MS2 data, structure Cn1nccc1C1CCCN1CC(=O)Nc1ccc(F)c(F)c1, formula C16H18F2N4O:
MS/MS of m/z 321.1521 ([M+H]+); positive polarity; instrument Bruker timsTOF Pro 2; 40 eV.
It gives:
**<5%** 77.040 / 80.050 / 106.066 / 107.061 / 118.065 / 119.061
**5-30%** 82.066 / 83.063 / 93.058 / 94.066 / 108.081 / 120.069 / 123.092 / 133.077 / 164.118 / 182.078 / 239.100
**>30%** 95.061 / 135.092 / 142.047
